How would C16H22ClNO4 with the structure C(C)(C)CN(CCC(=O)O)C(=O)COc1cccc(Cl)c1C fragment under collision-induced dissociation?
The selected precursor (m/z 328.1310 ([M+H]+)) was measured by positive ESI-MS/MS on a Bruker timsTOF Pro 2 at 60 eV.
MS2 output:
89.0393(213) "C7H5+"|91.0552(102) "C7H7+"|99.0003(110) "C5H4Cl+"|102.0565(22) "C4H8NO2+"|125.0158(999) "C7H6Cl+"|127.0318(32) "C7H8Cl+"|155.0272(78) "C8H8ClO+"
